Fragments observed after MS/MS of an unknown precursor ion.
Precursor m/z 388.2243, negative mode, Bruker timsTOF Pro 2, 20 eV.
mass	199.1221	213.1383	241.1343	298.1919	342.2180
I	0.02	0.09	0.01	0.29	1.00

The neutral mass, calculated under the [M+HCOO]- assumption, is 388.2243 - 44.9982 = 343.2261 Da.
Elemental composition C20H29N3O2 (+0.3 ppm, RDBE 8), picked from 19 formulas within 10 ppm.
Observed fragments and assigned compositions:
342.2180 C20H28N3O2-, loss of formic acid from the adduct (CH2O2)
298.1919 C18H24N3O-, loss of C3H6O3
213.1383 C14H17N2-, loss of C7H13NO4
Substructures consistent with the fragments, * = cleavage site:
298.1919 *CN(CC)C(=O)Cn1c(C2CCCCC2)nc2ccccc21
213.1383 *Cn1c(C2CCCCC2)nc2ccccc21
Confirmed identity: 2-(2-cyclohexyl-1H-1,3-benzodiazol-1-yl)-N-ethyl-N-[(2S)-2-hydroxypropyl]acetamide, C20H29N3O2, CCN(CC(C)O)C(=O)Cn1c(C2CCCCC2)nc2ccccc21
